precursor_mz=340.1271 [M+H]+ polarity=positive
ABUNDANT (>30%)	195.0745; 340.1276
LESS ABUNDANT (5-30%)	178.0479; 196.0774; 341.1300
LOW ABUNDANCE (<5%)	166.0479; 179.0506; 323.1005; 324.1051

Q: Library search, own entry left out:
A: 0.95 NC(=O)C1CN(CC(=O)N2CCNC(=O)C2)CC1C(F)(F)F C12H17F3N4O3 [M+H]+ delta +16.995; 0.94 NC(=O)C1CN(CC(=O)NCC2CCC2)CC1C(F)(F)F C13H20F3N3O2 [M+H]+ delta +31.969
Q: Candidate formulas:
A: C16H16F3N3O2 (+1.1 ppm), C12H26N3O2PS2 (-1.7 ppm), C10H18FN5O7 (+2.4 ppm), C15H21ClF3NO2 (-4.3 ppm), C22H14FN3 (+7.8 ppm); 65 CHNOPSFCl formulas within 10 ppm
Q: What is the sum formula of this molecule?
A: C16H16F3N3O2
Q: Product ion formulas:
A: 323.1005 C16H14F3N2O2+; 195.0745 C7H10F3N2O+; 178.0479 C7H7F3NO+
Q: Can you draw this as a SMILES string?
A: O=C(N)C1CN(Cc2cc(-c3ccccc3)on2)CC1C(F)(F)F
Q: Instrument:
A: Bruker timsTOF Pro 2
Q: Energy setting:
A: 20 eV
Q: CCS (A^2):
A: 177.4
